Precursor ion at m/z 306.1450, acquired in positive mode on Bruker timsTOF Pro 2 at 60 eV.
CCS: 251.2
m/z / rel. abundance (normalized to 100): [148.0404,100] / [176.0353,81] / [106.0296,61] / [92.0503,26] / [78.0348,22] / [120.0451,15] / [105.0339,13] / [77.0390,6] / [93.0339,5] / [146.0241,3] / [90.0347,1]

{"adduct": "[M+H]+", "candidate_formulas": "C15H19N3O4 (+0.5 ppm), C13H21F2N3OS (+1.3 ppm), C10H20ClN7O2 (+3.4 ppm); 26 CHNOPSFCl formulas within 10 ppm", "formula": "C15H19N3O4", "precursor_ion": "C15H20N3O4+", "diagnostic_ions": "105.0339 = benzoyl, 77.0390 = phenyl", "smiles": "CC(C)(C)NC(=O)CNC(=O)c1ccc2c(c1)NC(=O)CO2"}
